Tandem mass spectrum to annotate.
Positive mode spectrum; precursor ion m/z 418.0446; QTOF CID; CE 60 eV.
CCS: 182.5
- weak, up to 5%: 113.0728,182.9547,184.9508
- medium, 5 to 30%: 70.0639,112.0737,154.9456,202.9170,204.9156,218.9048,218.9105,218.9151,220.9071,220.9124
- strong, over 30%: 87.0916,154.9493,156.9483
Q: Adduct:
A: [M+H]+
Q: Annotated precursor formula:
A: C15H21BrN3O4S+
Q: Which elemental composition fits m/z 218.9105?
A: C6H4BrO2S+
Q: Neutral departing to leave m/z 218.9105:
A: C9H17N3O2
Q: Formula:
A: C15H20BrN3O4S
Q: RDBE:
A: 7
Q: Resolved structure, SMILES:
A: CC(=O)N1CCN(C(=O)CCNS(=O)(=O)c2ccc(Br)cc2)CC1
